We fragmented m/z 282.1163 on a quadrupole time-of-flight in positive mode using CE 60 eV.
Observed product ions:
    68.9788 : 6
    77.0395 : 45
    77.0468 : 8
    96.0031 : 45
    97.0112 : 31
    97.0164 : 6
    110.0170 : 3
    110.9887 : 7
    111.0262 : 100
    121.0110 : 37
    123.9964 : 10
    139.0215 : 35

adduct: [M+H]+
formula: C14H19NO3S
groups: carboxylic acid, amide, thiophene
smiles: N(CC(C)C(=O)O)(C(=O)c1sccc1CC)C1CC1
